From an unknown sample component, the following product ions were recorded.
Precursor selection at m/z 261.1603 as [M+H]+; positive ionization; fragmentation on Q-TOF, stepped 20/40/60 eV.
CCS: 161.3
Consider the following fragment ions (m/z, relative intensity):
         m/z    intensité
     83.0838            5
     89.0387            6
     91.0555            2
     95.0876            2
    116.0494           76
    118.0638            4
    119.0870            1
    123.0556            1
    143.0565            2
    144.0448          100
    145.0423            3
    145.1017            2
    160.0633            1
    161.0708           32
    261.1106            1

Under [M+H]+, neutral M equals 261.1603 - 1.0073 = 260.1530 Da.
10 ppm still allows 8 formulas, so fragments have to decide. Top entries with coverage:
C15H20N2O2 +2.1 ppm, 94%
C10H21ClN6 +5.4 ppm, 56%
C8H17FN8O +8.0 ppm, 59%
Since C15H20N2O2 explains more fragment intensity than any rival, it was chosen (+2.1 ppm, RDBE 7).
Key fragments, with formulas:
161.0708 C9H9N2O+, loss of C6H12O
144.0448 C9H6NO+, loss of C6H15NO
118.0638 C8H8N+, loss of C7H13NO2
116.0494 C8H6N+, loss of C7H15NO2
83.0838 C6H11+, loss of C9H10N2O2
Here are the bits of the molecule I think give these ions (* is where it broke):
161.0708 *NC(=O)c1cccc2cc[nH]c12
144.0448 *C(=O)c1cccc2cc[nH]c12
118.0638 *c1cccc2cc[nH]c12
116.0494 *c1cccc2cc[nH]c12
Result: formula C15H20N2O2, SMILES C(O)CC(C)(CC)NC(=O)c1cccc2cc[nH]c12
